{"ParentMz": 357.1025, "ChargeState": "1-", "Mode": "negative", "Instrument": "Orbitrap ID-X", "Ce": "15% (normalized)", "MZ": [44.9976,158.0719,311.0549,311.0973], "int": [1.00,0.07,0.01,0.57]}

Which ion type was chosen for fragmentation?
[M+HCOO]-
Give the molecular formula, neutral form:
C16H16N4OS
Which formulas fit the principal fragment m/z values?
311.0973 C16H15N4OS-, 158.0719 C9H8N3-
What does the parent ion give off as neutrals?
CH2O2 (formic acid from the adduct) to 311.0973
Report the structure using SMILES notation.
c1ccc(-c2cc(C)n(CCNC(=O)c3ccsc3)n2)cn1
